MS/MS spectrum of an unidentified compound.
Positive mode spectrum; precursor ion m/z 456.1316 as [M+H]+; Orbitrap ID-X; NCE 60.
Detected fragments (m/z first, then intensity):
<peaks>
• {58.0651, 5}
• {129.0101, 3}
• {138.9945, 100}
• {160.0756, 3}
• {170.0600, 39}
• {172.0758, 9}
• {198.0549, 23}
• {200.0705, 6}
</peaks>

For [M+H]+ the neutral molecule weighs 456.1316 - 1.0073 = 455.1243.
formula_candidates=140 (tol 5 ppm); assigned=C23H22ClN3O5; error=-1.0 ppm; rdbe=14
Product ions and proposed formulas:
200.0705 C12H10NO2+, loss of C11H13ClN2O3
198.0549 C12H8NO2+, loss of C11H15ClN2O3
172.0758 C11H10NO+, loss of C12H13ClN2O4
170.0600 C11H8NO+, loss of C12H15ClN2O4
138.9945 C7H4ClO+, loss of C16H19N3O4
58.0651 C3H8N+, loss of C20H15ClN2O5
Substructures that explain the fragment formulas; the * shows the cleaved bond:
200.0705 *C(=O)C(*)Cc1cc(=O)[nH]c2ccccc12
198.0549 *C(=O)C(*)Cc1cc(=O)[nH]c2ccccc12
172.0758 *C(*)Cc1cc(=O)[nH]c2ccccc12
170.0600 *C(*)Cc1cc(=O)[nH]c2ccccc12
Verdict: CCC(NC(=O)C(Cc1cc(=O)[nH]c2ccccc12)NC(=O)c1ccc(Cl)cc1)C(=O)O (formula C23H22ClN3O5).
